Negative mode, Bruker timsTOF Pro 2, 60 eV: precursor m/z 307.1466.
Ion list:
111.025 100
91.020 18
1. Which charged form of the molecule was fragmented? [M-H]-
2. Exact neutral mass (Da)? 308.1536
3. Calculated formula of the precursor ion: C16H20FN2O3-
4. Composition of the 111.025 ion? C6H4FO-
5. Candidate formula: C16H21FN2O3
6. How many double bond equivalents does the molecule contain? 7
7. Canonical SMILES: O=C(CCOc1ccc(F)cc1)NC1CCN(C(C)=O)CC1
